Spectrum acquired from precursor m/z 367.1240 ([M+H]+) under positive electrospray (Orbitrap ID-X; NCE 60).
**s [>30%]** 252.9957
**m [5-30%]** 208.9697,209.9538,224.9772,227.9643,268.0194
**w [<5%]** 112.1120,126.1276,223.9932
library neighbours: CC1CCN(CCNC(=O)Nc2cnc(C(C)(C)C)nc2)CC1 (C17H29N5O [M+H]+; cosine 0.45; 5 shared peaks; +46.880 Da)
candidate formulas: C18H23ClN2O2S (-0.4 ppm), C8H21ClF2N8O2S (+0.7 ppm), C14H22O11 (+1.4 ppm), C11H14F4N8O2 (-2.4 ppm), C14H21F6O2P (-4.4 ppm); 61 CHNOPSFCl formulas within 5 ppm
formula: C18H23ClN2O2S
precursor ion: C18H24ClN2O2S+
smiles: COc1c(C(=O)NCCN2CCCCC2C)sc2cc(Cl)ccc12
